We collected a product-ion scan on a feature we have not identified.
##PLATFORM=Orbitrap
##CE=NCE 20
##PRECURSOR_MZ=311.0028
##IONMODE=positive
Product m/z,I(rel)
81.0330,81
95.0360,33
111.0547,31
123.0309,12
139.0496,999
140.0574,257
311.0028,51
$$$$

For [M+H]+ the neutral molecule weighs 311.0028 - 1.0073 = 309.9955.
Allowing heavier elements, C12H11BrN2O3 fits at +0.7 ppm (RDBE 8).
Candidate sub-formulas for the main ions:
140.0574 C6H8N2O2+, loss of C6H4BrO
139.0496 C6H7N2O2+, loss of C6H5BrO
111.0547 C5H7N2O+, loss of C7H5BrO2
95.0360 C5H5NO+, loss of C7H7BrNO2
81.0330 C5H5O+, loss of C7H7BrN2O2
Substructure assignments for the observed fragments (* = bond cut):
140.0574 *Cc1ccc(C(=O)NN)o1
139.0496 *Cc1ccc(C(=O)NN)o1
81.0330 *Cc1ccc(*)o1
Structure: NNC(=O)c1ccc(COc2ccccc2Br)o1 (C12H11BrN2O3).
